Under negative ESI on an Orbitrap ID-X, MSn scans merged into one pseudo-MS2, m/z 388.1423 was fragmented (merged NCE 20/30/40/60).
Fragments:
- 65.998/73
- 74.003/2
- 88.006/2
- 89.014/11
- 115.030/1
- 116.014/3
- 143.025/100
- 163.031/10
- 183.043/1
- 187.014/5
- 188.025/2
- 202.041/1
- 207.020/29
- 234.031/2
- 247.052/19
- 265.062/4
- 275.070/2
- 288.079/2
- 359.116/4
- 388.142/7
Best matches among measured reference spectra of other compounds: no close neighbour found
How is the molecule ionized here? [M-H]-
Possible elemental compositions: C18H20FN5O4 (-0.9 ppm), C17H28Cl2F3NO (-1.1 ppm), C10H22ClF2N9O3 (-1.7 ppm), C12H24N9O2PS (-4.0 ppm); 53 CHNOPSFCl formulas within 5 ppm
Formula: C18H20FN5O4
What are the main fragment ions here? 207.020 C12H3N2O2-; 187.014 C9H3N2O3-; 65.998 C3NO-
Lost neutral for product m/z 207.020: C6H16FN3O2
Molecule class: Diazanaphthalenes / Naphthyridines
Best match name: Gemifloxacin
Report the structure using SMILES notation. CON=C1CN(c2nc3c(cc2F)c(=O)c(C(=O)O)cn3C2CC2)CC1CN
